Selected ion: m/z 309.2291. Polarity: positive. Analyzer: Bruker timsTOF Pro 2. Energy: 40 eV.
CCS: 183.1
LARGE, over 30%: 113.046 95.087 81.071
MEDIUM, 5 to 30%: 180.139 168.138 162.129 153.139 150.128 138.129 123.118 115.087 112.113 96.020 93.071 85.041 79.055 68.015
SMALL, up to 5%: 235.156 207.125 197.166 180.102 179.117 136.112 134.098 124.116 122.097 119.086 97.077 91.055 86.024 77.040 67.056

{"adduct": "[M+H]+", "neutral_mass": "308.2212", "fragments": "123.118 C9H15+; 113.046 C3H5N4O+; 112.113 C7H14N+; 95.087 C7H11+; 81.071 C6H9+", "formula": "C16H28N4O2", "smiles": "CC(C)(C)n1cc(C(=O)NC(CCO)C2CCCCC2)nn1", "name": "1-tert-butyl-N-(1-cyclohexyl-3-hydroxypropyl)-1H-1,2,3-triazole-4-carboxamide"}
